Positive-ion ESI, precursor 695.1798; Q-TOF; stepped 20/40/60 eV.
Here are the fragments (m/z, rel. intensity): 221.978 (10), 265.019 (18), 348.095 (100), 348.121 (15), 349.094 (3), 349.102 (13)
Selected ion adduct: [2M+H]+
Which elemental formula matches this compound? C17H18ClN3OS
Annotated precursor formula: C34H37Cl2N6O2S2+
Can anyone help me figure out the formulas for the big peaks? 265.019 C12H10ClN2OS+; 221.978 C10H5ClNOS+
Which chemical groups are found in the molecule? amide; tertiary amine; benzene ring; piperidine; thiazole; aryl chloride
Propose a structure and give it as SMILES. O=C(c1cnc(-c2ccccc2Cl)s1)N1CCN2CCC1CC2
